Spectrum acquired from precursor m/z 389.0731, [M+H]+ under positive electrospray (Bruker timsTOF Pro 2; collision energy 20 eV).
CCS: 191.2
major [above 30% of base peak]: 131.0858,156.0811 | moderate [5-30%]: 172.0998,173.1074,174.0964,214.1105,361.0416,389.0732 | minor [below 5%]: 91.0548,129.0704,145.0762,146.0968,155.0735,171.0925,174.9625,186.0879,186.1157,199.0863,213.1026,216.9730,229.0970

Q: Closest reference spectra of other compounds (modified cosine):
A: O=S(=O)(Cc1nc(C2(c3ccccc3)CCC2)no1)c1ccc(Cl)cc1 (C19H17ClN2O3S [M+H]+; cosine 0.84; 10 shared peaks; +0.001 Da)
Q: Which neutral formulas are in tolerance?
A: C11H21ClF3O7P (-1.9 ppm), C19H17ClN2O3S (+2.5 ppm), C15H7F3N8O2 (+3.7 ppm); 211 CHNOPSFCl formulas within 10 ppm
Q: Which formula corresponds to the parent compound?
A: C19H17ClN2O3S
Q: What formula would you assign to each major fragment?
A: 361.0416 C17H14ClN2O3S+; 214.1105 C13H14N2O+; 173.1074 C11H13N2+; 172.0998 C11H12N2+; 131.0858 C10H11+
Q: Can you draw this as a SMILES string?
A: O=S(=O)(Cc1nc(C2CCCc3ccccc32)no1)c1ccc(Cl)cc1
Q: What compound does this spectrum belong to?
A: 5-[(4-chlorobenzenesulfonyl)methyl]-3-(1,2,3,4-tetrahydronaphthalen-1-yl)-1,2,4-oxadiazole
